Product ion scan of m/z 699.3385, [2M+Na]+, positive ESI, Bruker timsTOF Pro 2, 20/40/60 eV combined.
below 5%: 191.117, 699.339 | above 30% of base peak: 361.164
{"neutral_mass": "338.1743", "formula": "C19H22N4O2", "fragments": "361.164 C19H22N4NaO2+", "groups": "amide, benzene ring, pyrrolidine, pyrazole", "name": "N-[1-(1-acetylpyrrolidin-2-yl)cyclopropyl]-5-phenyl-1H-pyrazole-3-carboxamide", "smiles": "CC(=O)N1CCCC1C1(NC(=O)c2cc(-c3ccccc3)[nH]n2)CC1"}
